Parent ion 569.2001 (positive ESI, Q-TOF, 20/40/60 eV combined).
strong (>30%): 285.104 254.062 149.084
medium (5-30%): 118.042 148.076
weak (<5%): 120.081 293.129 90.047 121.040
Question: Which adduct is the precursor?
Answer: [2M+H]+
Question: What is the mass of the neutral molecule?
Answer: 284.0961
Question: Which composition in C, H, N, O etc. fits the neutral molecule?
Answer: C16H13FN2O2
Question: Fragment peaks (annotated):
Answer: 285.104 C16H14FN2O2+; 254.062 C15H9FNO2+
Question: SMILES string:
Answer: CNC(=O)c1ccc(COc2cccc(F)c2C#N)cc1
